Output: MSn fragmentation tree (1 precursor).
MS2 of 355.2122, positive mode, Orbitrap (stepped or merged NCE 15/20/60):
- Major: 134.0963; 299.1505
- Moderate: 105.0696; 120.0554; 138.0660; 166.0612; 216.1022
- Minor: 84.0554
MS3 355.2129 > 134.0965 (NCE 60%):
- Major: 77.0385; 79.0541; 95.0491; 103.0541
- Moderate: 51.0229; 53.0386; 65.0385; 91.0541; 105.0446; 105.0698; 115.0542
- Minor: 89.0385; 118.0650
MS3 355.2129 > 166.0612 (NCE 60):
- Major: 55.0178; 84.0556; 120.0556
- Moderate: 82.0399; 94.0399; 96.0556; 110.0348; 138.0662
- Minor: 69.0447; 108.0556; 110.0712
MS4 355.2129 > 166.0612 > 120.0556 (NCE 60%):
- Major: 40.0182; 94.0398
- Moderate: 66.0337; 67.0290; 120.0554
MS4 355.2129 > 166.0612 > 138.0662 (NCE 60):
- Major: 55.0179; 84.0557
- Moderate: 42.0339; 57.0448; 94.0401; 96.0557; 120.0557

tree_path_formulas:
C20H27N4O2+ -(C11H15N3O2)-> C9H12N+
C20H27N4O2+ -(C13H19N)-> C7H8N3O2+ -(CH2O2)-> C6H6N3+
C20H27N4O2+ -(C13H19N)-> C7H8N3O2+ -(CO)-> C6H8N3O+
{"adduct": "[M+H]+", "formula": "C20H26N4O2", "smiles": "Cc1cccc(N2CC(C(=O)Nc3ccnn3C(C)(C)C)CC2=O)c1C"}
